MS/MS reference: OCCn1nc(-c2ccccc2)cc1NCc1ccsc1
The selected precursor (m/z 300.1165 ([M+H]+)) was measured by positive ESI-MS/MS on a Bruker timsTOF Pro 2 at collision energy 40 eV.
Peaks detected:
97.011 100 C5H5S+
159.079 24
172.087 12 C10H10N3+
204.113 13 C11H14N3O+
300.117 2 C16H18N3OS+
CCS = 175.8
